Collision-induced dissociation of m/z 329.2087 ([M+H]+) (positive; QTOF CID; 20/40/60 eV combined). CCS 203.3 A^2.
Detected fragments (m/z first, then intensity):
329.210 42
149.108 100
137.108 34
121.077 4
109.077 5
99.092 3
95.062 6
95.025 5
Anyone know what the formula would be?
C17H24N6O
Compound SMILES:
Cc1nc2n(c1CN1CCN(C(=O)c3cn[nH]c3)CC1)CCCC2
